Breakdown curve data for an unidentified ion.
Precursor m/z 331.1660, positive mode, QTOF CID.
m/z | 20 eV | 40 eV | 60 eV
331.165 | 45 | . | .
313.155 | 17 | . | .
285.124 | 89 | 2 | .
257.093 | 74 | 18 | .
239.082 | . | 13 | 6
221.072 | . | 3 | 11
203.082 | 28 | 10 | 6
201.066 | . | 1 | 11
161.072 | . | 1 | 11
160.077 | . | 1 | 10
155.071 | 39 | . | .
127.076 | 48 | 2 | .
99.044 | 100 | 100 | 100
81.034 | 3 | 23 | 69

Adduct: [M+H]+
Formula: C18H22N2O4
Smiles: CCOC(=O)C1(C(=O)Nc2cccc(N3CCCC3=O)c2)CCC1
